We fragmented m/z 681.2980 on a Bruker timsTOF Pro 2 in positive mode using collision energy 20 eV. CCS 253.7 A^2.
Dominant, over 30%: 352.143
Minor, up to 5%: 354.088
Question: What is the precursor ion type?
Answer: [2M+Na]+
Question: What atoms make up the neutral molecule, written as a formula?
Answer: C18H20FN3O2
Question: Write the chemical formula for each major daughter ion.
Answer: 352.143 C18H20FN3NaO2+
